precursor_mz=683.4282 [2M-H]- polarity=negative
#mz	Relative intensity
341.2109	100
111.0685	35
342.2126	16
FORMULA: C18H26N6O
PRECURSOR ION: C36H51N12O2-
FRAGMENTS: 341.2109 C18H25N6O-, 111.0685 C4H7N4-
SMILES: CC(NC(=O)NCC1CCN(Cc2ccccc2)CC1)c1nc[nH]n1
INSTRUMENT: Bruker timsTOF Pro 2
COLLISION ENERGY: stepped 20/40/60 eV
CCS: 258.2
